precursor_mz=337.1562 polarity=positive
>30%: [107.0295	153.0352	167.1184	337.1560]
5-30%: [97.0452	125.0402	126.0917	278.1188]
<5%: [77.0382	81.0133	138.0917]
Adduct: [M+H]+
Formula: C17H21FN2O4
Smiles: CNC(=O)C12CCOCC1CN(C(=O)c1ccc(CO)c(F)c1)C2
Instrument: Bruker timsTOF Pro 2
Collision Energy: stepped 20/40/60 eV
Ccs: 179.2
